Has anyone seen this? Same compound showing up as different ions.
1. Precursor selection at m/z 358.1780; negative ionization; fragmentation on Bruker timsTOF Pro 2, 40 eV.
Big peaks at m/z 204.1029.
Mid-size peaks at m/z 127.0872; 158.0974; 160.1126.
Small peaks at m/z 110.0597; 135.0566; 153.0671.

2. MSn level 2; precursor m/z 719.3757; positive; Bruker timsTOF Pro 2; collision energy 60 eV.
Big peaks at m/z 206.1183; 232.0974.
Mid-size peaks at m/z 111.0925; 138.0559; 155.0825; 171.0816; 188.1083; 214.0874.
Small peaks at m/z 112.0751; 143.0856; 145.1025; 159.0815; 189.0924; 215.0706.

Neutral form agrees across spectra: 359.1853 from 358.1780 as [M-H]-, 359.1842 from 719.3757 as [2M+H]+.
Which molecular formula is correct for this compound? C19H25N3O4
Can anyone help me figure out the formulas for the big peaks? from the [M-H]- precursor, 204.1029 C12H14NO2-; 160.1126 C11H14N-; 158.0974 C11H12N-; 127.0872 C6H11N2O-
Please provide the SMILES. NC(=O)C1CCC(NC(=O)N2CCC(c3ccccc3C(=O)O)CC2)C1
